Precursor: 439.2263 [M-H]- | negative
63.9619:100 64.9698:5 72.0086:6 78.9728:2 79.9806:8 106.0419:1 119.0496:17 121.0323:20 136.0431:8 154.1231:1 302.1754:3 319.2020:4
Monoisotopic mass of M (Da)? 440.2345. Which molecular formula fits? C22H36N2O5S. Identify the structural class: Organic acids and derivatives > Carboxylic acids and derivatives > Amino acids, peptides, and analogues. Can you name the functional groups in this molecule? carboxylic acid, secondary amine, sulfonamide, benzene ring, piperidine. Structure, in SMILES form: CCCCS(=O)(=O)NC(Cc1ccc(OCCCCC2CCNCC2)cc1)C(=O)O. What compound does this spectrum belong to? tirofiban. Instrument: Orbitrap ID-X. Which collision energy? 60% (normalized).
